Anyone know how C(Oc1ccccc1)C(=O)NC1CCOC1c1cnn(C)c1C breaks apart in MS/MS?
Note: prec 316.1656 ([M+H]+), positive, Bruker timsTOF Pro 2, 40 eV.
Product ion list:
INTENSE [over 30%] at m/z 77.0388 79.0545 98.0606 107.0499 109.0767.
MODERATE [5 to 30%] at m/z 97.0768 137.0720 152.0826.
